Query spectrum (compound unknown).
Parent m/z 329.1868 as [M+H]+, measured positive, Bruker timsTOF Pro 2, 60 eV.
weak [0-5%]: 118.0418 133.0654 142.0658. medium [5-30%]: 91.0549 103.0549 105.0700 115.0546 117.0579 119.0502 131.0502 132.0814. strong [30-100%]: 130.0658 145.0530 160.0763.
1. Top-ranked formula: C19H24N2O3
2. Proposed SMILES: O=C(CN1CCc2ccccc2C1=O)N1CCC2(CCCOC2)C1
3. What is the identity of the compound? 2-(2-{7-oxa-2-azaspiro[4.5]decan-2-yl}-2-oxoethyl)-1,2,3,4-tetrahydroisoquinolin-1-one
